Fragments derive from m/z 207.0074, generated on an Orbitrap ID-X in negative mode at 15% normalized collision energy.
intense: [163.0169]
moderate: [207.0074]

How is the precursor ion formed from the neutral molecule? [M-H]-
Proposed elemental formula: C8H4F4O2
What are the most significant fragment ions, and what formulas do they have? 163.0169 C7H3F4-
Precursor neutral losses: CO2 (carbon dioxide) to 163.0169
Putative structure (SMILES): O=C(O)c1ccc(F)cc1C(F)(F)F
